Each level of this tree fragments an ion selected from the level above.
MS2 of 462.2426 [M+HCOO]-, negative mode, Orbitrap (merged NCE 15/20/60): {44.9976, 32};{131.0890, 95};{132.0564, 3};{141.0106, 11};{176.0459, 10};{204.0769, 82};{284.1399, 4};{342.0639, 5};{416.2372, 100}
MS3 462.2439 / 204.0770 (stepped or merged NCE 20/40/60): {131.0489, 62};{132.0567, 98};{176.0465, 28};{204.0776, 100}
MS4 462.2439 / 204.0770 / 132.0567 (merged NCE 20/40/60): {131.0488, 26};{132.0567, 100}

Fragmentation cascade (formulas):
C23H36N3O5Si-, minus C13H26O3Si gives C10H10N3O2-, minus C3H4O2 gives C7H6N3-
1. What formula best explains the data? C22H35N3O3Si
2. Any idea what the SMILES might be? CCOC(=O)c1ccc2c(c1)nc(N)n2C1CCC(O[Si](C)(C)C(C)(C)C)CC1
